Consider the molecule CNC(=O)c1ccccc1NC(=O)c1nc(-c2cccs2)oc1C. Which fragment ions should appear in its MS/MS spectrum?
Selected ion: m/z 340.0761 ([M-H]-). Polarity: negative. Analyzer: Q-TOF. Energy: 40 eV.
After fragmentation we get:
strong (>30%): 82.996 [C4H3S-] 175.051 [C9H7N2O2-]
medium (5-30%): 102.035 [C7H4N-] 109.012 118.029 [C7H4NO-] 159.056 [C9H7N2O-] 214.063 [C11H8N3O2-]
weak (<5%): 109.009 118.033 164.015 164.018 [C8H6NOS-] 214.067 256.074 [C13H10N3O3-]
